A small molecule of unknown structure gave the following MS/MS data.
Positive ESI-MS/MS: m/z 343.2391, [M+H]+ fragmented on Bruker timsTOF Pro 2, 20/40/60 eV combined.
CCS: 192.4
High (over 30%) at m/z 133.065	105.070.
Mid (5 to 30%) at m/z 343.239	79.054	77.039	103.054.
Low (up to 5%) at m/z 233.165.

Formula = C21H30N2O2
Smiles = Cc1ccc(C(=O)N2CCC(NC(=O)C3CCCCC3)CC2)c(C)c1
